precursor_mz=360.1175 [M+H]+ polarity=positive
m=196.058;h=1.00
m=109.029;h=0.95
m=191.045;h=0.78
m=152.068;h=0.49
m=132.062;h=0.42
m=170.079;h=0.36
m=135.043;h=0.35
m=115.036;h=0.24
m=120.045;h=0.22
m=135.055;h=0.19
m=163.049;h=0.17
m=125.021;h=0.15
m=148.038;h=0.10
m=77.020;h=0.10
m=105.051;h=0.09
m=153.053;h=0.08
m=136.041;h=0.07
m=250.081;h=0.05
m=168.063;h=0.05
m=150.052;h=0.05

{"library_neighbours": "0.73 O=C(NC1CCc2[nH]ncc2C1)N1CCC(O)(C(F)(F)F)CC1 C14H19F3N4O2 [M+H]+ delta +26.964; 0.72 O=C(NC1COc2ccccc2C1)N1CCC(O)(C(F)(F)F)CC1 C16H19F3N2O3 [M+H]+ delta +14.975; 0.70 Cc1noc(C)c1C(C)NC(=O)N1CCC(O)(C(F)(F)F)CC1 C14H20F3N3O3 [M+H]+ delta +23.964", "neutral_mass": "359.1093", "candidate_formulas": "C15H16F3N3O4 (+2.6 ppm), C16H23FNO3PS (-5.0 ppm), C12H17N5O8 (+7.0 ppm); 91 CHNOPSFCl formulas within 10 ppm", "formula": "C15H16F3N3O4", "groups": "alcohol, urea, piperidine, furan, trifluoromethyl", "smiles": "Cc1occc1-c1cc(NC(=O)N2CCC(O)(C(F)(F)F)CC2)no1", "instrument": "Bruker timsTOF Pro 2", "collision_energy": "40 eV", "ccs": "181.1"}
